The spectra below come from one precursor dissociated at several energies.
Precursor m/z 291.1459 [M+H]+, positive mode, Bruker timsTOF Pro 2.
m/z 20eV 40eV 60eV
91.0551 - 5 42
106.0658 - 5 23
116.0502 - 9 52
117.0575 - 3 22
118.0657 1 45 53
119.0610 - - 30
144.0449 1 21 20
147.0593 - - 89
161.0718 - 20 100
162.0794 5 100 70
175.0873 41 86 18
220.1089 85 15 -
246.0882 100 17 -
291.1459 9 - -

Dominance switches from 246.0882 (C12H12N3O3+) to 161.0718 (C9H9N2O+) across the collision energy range.
Annotate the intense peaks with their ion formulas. 246.0882 C12H12N3O3+, 220.1089 C11H14N3O2+, 175.0873 C10H11N2O+, 162.0794 C9H10N2O+, 161.0718 C9H9N2O+, 144.0449 C9H6NO+, 119.0610 C7H7N2+, 118.0657 C8H8N+
Chemical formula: C14H18N4O3
Structure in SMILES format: CCNC(=O)NC(=O)CNc1cccc2c1CN(C)C2=O
